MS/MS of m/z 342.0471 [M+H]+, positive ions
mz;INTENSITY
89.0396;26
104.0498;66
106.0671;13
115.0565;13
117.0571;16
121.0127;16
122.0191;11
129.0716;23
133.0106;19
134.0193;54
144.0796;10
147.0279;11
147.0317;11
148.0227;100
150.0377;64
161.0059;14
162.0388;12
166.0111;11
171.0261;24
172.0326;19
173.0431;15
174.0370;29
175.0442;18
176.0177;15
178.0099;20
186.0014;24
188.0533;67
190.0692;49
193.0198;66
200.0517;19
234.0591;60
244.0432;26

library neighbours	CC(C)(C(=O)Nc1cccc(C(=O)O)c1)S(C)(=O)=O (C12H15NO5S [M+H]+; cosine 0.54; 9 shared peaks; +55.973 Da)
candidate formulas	C14H7N5O6 (+0.6 ppm), C14H15NO5S2 (+1.9 ppm), C11H11ClF3N3O4 (+2.4 ppm), C19H10ClF2NO (-6.1 ppm), C11H14Cl2F5NO (+7.5 ppm); 109 CHNOPSFCl formulas within 10 ppm
formula	C14H15NO5S2
groups	carboxylic acid, amide, sulfone, benzene ring, thiophene
smiles	CC(C)(C(=O)Nc1ccc2sc(C(=O)O)cc2c1)S(C)(=O)=O
instrument	Bruker timsTOF Pro 2
collision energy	60 eV
ccs	179.2
